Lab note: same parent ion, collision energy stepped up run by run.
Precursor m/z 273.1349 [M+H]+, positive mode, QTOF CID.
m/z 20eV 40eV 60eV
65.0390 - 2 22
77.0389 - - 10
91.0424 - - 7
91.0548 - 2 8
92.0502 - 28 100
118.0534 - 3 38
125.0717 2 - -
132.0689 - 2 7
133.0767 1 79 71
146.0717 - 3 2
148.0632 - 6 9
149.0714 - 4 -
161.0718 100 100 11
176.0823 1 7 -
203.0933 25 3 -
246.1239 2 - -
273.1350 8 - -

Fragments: 203.0933 C10H11N4O+, 161.0718 C9H9N2O+, 133.0767 C8H9N2+, 118.0534 C7H6N2+
Formula: C14H16N4O2
Smiles: CC(C)c1nc(Cn2c(=O)n(C)c3ccccc32)no1
Name: 1-methyl-3-{[5-(propan-2-yl)-1,2,4-oxadiazol-3-yl]methyl}-2,3-dihydro-1H-1,3-benzodiazol-2-one
